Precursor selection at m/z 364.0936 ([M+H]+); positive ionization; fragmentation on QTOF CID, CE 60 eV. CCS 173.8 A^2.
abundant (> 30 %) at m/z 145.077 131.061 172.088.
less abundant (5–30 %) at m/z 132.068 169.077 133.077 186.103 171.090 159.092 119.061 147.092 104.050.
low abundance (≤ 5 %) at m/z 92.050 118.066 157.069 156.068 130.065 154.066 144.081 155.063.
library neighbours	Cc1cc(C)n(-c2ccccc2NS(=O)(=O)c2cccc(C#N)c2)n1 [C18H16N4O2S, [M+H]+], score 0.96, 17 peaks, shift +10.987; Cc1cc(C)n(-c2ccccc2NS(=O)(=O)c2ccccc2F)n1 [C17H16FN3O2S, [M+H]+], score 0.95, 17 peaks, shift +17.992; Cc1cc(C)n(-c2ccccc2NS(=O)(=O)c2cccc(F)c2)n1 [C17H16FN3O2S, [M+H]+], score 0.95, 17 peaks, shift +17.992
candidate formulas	C17H15F2N3O2S (+2.8 ppm), C22H18ClNS (+4.1 ppm), C14H19ClF5NS (+4.5 ppm); 114 CHNOPSFCl formulas within 10 ppm
formula	C17H15F2N3O2S
smiles	Cc1cc(C)n(-c2ccccc2NS(=O)(=O)c2cc(F)ccc2F)n1
